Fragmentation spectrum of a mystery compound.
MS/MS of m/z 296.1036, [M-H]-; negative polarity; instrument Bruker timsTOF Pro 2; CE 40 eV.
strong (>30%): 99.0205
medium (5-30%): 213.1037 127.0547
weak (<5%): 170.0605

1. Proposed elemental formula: C16H15N3O3
2. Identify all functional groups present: amide, imide, urea, benzene ring
3. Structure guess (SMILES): O=C(NCCN1C(=O)CNC1=O)c1ccc2ccccc2c1
